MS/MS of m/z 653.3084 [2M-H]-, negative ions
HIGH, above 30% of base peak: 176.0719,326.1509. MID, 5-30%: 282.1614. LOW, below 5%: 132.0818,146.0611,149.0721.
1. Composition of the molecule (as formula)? C18H21N3O3
2. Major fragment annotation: 326.1509 C18H20N3O3-; 282.1614 C17H20N3O-; 176.0719 C10H10NO2-
3. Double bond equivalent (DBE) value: 10
4. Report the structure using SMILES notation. Cc1nn(C)c(C)c1CC(=O)N1CC(CC(=O)O)c2ccccc21
5. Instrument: Bruker timsTOF Pro 2
6. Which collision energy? 40 eV
7. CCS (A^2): 251.4
